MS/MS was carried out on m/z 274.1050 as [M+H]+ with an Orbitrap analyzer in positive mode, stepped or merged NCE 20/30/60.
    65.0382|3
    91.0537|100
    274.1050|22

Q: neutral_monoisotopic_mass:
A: 273.0977
Q: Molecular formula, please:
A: C13H14F3NO2
Q: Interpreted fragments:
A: 91.0537 C7H7+
Q: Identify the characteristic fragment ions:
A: 91.0537 = benzyl/tropylium
Q: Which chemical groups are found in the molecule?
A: carboxylic acid; tertiary amine; benzene ring; pyrrolidine; trifluoromethyl
Q: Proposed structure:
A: O=C(O)C1CN(Cc2ccccc2)CC1C(F)(F)F
